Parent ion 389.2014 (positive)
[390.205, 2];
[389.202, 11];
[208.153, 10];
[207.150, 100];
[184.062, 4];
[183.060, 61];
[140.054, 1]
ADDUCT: [M+H]+
FORMULA: C20H28N4O2S
PRECURSOR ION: C20H29N4O2S+
FRAGMENTS: 207.150 C12H19N2O+; 183.060 C8H11N2OS+
SMILES: c1nc(CCNC(=O)N2CCN(c3ccccc3OCC)CC2)sc1CC
INSTRUMENT: Bruker timsTOF Pro 2
COLLISION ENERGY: 20 eV
CCS: 202.7
